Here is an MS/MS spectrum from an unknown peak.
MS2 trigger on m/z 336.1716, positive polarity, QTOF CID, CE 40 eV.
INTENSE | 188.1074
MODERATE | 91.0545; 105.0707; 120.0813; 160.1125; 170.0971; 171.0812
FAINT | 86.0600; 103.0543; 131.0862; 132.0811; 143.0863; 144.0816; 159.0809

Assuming [M+H]+, what neutral mass results? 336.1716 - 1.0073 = 335.1643 Da.
Elemental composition C20H21N3O2 (+2.8 ppm, RDBE 12), picked from 36 formulas within 10 ppm.
Explaining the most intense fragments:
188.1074 C12H14NO+, loss of C8H8N2O
171.0812 C12H11O+, loss of C8H11N3O
170.0971 C12H12N+, loss of C8H10N2O2
160.1125 C11H14N+, loss of C9H8N2O2
120.0813 C8H10N+, loss of C12H12N2O2
105.0707 C8H9+, loss of C12H13N3O2
91.0545 C7H7+, loss of C13H15N3O2; benzyl/tropylium
For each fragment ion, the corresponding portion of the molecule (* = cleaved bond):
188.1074 *C(CN1CCCC1=O)c1ccccc1
105.0707 *CC(*)c1ccccc1
91.0545 *C(*)c1ccccc1
Correct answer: O=C1CCCN1CC(NCc1nc2ccccc2o1)c1ccccc1 with formula C20H21N3O2
